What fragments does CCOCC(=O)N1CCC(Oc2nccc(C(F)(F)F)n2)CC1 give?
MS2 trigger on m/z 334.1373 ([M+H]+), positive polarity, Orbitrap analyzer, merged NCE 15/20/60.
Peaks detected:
mass/charge  Abundance  label
170.1177  1000  C9H16NO2+
116.0705  186  C5H10NO2+
334.1366  164  C14H19F3N3O3+
59.0489  160  C3H7O+
96.0805  134  C6H10N+
98.0962  120  C6H12N+
44.0493  80  C2H6N+
84.0805  55  C5H10N+
